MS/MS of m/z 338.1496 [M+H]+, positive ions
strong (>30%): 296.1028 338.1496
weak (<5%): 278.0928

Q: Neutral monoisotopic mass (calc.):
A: 337.1426
Q: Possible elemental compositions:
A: C11H20F5N3O3 (-0.5 ppm), C16H23ClF3NO (+0.9 ppm), C7H19F4N9S (+0.9 ppm), C19H19N3O3 (-0.9 ppm), C14H22F3N3OS (-3.7 ppm); 23 CHNOPSFCl formulas within 5 ppm
Q: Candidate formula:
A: C19H19N3O3
Q: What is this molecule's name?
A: PROPAN-2-YL 4-[(4-HYDROXYPHENYL)AMINO]-7-METHYL-1,8-NAPHTHYRIDINE-3-CARBOXYLATE
Q: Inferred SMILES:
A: Cc1ccc2c(Nc3ccc(O)cc3)c(C(=O)OC(C)C)cnc2n1
Q: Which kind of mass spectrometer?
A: Orbitrap ID-X
Q: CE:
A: NCE 20%
